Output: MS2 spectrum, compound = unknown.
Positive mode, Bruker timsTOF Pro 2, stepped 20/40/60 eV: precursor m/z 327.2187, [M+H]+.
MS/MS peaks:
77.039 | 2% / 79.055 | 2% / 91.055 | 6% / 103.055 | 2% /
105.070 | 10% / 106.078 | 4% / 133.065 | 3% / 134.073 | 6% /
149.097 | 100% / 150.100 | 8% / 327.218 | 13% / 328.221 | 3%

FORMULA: C19H26N4O
SMILES: COc1c(C)cc(CNC2CCCN(c3cccnn3)C2)cc1C
